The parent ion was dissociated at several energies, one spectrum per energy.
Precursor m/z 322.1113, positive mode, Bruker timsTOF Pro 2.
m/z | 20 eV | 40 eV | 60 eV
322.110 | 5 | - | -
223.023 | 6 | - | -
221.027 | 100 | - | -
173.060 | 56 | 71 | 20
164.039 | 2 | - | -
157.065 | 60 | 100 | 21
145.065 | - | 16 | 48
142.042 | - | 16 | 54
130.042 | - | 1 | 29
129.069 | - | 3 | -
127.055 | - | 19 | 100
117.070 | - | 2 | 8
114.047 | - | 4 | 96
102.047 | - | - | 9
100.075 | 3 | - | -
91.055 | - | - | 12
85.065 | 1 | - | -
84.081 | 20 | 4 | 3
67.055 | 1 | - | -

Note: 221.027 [C11H9O3S+] is the top peak at low CE, replaced by 127.055 [C10H7+] once the energy is high.
Question: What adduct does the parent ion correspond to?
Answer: [M+H]+
Question: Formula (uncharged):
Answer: C16H19NO4S
Question: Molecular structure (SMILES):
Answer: COc1ccc(S(=O)(=O)NCC2CCCO2)c2ccccc12
